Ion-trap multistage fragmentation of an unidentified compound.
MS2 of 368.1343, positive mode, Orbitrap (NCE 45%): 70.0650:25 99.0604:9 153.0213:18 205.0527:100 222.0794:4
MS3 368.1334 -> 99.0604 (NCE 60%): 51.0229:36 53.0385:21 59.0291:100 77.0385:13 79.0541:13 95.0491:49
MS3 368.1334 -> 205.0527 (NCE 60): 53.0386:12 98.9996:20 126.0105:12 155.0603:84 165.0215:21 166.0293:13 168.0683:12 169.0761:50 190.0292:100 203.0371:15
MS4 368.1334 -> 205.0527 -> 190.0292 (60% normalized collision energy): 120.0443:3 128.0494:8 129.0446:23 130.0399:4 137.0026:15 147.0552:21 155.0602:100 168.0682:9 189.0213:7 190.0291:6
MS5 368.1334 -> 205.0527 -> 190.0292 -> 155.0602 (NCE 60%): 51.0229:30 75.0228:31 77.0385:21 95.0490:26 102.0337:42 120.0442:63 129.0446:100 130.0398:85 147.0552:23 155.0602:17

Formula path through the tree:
C18H21ClF2N3O+ -(C12H13ClFN3O)-> C6H8F+
C18H21ClF2N3O+ -(C7H11F2NO)-> C11H10ClN2+ -(CH3)-> C10H7ClN2+ -(Cl)-> C10H7N2+
ADDUCT	[M+H]+
FORMULA	C18H20ClF2N3O
SMILES	O=C(C1CCC(F)(F)CC1)N1CCCC1c1nc2ccc(Cl)cc2[nH]1
